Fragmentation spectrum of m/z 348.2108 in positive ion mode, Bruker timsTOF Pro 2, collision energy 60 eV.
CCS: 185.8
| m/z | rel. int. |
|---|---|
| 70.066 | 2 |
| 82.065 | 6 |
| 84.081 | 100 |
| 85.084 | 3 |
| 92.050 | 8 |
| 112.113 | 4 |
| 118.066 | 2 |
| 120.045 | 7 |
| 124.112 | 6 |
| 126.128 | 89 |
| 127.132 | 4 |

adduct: [M+H]+
formula: C19H29N3OS
groups: amide; tertiary amine; aniline nitrogen; thioether; benzene ring; piperidine
smiles: CC(C)N1CCC(Nc2cccc(C(=O)N3CCSCC3)c2)CC1
